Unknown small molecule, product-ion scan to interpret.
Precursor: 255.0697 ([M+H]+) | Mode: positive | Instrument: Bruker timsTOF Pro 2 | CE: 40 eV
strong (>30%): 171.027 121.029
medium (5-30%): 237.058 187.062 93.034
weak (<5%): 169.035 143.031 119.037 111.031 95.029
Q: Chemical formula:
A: C10H8F2N4O2
Q: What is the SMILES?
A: O=C(Nc1nnc[nH]1)c1ccc(OC(F)F)cc1
